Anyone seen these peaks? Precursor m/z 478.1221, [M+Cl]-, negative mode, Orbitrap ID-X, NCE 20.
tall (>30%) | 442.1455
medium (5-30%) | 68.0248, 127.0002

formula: C23H21N7OS
fragments: 442.1455 C23H20N7OS-, 68.0248 C2H2N3-
groups: amide, benzene ring, pyridine, thiophene, pyrazole
smiles: c1ccc(Cn2cncn2)c(CNC(=O)c2cc(-c3cccs3)nc3c2c(C)nn3C)c1
